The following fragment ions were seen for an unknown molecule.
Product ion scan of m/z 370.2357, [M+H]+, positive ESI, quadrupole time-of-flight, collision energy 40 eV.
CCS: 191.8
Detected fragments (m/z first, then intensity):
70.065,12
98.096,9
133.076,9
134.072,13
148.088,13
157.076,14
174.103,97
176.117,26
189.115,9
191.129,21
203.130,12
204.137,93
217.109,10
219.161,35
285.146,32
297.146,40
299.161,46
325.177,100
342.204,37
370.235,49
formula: C19H27N7O
smiles: c1(N2CCC(N(C)C)C2)nc(C(=O)N2CCn3nccc3C2)nc(C)c1C
